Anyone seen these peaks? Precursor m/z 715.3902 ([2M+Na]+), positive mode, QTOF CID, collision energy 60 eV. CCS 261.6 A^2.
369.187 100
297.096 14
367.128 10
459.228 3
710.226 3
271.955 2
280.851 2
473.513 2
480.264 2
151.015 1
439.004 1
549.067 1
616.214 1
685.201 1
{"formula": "C18H26N4O3", "smiles": "CCOC(C(=O)N1CCC(n2c(=O)[nH]c3cccnc32)CC1)C(C)C"}
